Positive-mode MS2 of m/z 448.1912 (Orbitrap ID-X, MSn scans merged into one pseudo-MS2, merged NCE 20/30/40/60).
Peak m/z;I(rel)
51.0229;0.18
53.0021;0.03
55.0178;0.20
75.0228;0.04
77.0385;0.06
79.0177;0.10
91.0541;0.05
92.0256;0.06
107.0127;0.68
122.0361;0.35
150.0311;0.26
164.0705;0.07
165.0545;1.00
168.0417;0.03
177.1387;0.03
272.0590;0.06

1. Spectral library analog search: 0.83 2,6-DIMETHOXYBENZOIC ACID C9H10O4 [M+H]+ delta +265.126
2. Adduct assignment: [M+H]+
3. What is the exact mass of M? 447.1828
4. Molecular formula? C22H29N3O5S
5. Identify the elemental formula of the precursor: C22H30N3O5S+
6. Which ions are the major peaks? 165.0545 C9H9O3+; 150.0311 C8H6O3+; 122.0361 C7H6O2+
7. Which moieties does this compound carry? amide, methoxy, tertiary amine, sulfonamide, benzene ring, piperazine
8. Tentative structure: COc1cccc(OC)c1C(=O)NCCS(=O)(=O)N1CCN(Cc2ccccc2)CC1
